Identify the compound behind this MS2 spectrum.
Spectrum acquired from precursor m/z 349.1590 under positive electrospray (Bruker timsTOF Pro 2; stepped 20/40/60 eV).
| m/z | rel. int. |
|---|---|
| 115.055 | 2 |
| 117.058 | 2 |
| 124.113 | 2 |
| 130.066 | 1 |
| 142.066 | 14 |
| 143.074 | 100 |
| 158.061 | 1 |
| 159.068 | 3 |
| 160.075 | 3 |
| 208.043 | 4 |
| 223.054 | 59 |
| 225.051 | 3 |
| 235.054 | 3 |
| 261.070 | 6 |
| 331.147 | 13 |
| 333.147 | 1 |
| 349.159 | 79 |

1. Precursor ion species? [M+H]+
2. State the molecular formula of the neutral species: C18H24N2O3S
3. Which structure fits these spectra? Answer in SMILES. Cc1ccc(S(=O)(=O)NCC2(C(O)C(C)C)CC2)c2cccnc12
